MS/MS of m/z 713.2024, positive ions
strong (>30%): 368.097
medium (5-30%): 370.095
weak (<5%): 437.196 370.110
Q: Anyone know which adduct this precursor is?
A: [2M+Na]+
Q: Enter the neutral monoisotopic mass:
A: 345.1069
Q: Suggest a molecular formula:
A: C15H23NO4S2
Q: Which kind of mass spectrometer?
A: Bruker timsTOF Pro 2
Q: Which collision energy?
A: stepped 20/40/60 eV
Q: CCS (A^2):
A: 257.7
